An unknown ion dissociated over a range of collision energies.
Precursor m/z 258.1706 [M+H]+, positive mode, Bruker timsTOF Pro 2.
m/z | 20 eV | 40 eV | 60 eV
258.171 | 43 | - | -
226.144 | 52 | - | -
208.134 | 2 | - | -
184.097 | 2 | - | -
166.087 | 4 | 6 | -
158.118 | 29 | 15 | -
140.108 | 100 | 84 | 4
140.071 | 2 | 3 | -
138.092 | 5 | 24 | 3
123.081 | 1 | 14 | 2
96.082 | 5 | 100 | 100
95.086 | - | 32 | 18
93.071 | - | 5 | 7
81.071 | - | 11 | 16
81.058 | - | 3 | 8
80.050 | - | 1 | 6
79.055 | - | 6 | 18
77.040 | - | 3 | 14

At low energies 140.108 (C8H14NO+) dominates the spectrum; 96.082 (C6H10N+) does so at high energies.
FRAGMENTS: 226.144 C12H20NO3+, 158.118 C8H16NO2+, 140.108 C8H14NO+, 138.092 C8H12NO+, 123.081 C8H11O+, 96.082 C6H10N+, 95.086 C7H11+, 81.071 C6H9+
FORMULA: C13H23NO4
SMILES: COC(C)CC(=O)N1CCCC(CCC(=O)O)C1
